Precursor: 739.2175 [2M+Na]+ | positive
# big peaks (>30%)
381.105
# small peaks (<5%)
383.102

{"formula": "C22H18N2OS", "instrument": "Bruker timsTOF Pro 2", "collision_energy": "60 eV", "ccs": "266.1"}
